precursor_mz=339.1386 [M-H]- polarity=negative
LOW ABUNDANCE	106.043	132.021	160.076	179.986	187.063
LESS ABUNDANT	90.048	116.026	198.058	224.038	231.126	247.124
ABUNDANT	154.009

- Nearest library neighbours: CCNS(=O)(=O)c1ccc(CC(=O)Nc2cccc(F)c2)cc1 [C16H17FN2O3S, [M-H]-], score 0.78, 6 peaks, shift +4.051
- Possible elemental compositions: C16H24N2O4S (+0.6 ppm), C16H22ClFN4O (-2.2 ppm), C9H19ClF2N10 (+2.4 ppm), C22H19F3 (+5.9 ppm); 57 CHNOPSFCl formulas within 10 ppm
- State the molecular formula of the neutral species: C16H24N2O4S
- What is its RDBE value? 6
- Identify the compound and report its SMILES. COCC1CCC1NC(=O)Cc1ccc(S(=O)(=O)N(C)C)cc1
- Instrument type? Bruker timsTOF Pro 2
- Energy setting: 40 eV
- CCS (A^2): 188.7
